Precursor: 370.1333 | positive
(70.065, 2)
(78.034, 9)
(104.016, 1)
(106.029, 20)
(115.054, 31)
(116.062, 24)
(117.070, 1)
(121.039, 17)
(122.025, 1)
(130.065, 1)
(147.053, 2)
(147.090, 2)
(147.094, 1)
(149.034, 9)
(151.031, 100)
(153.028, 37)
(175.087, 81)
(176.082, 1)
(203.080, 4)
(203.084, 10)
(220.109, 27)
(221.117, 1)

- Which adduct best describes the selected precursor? [M+H]+
- Monoisotopic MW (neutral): 369.1244
- Determine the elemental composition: C20H20ClN3O2
- Fragment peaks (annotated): 175.087 C10H11N2O+, 151.031 C9H8Cl+, 115.054 C9H7+
- What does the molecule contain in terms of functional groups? amide, benzene ring, pyridine, pyrrolidine, aryl chloride
- SMILES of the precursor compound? O=C(NC1CCc2c(Cl)cccc21)c1cccc(C(=O)N2CCCC2)n1
- MS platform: Bruker timsTOF Pro 2
- Energy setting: 40 eV
- CCS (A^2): 197.7
